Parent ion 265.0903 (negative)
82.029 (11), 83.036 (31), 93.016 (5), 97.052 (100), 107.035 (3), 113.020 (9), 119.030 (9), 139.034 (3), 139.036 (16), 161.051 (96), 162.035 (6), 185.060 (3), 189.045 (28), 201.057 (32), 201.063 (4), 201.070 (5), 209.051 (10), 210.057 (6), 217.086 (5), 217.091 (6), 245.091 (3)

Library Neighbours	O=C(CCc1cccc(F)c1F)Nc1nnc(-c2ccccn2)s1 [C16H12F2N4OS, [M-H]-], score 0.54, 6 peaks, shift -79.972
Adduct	[M-H]-
Neutral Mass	266.0979
Candidate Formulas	C14H18O3S (-0.3 ppm), C12H12F2N4O (-1.3 ppm), C15H11FN4 (+3.0 ppm); 22 CHNOPSFCl formulas within 10 ppm
Formula	C12H12F2N4O
Fragments	201.057 C10H6FN4-; 139.036 C8H5F2-; 119.030 C8H4F-; 113.020 C6H3F2-; 97.052 C3H5N4-; 83.036 C2H3N4-
Smiles	Cn1cnnc1NC(=O)CCc1cc(F)ccc1F
Instrument	Bruker timsTOF Pro 2
Collision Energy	40 eV
Ccs	160.0
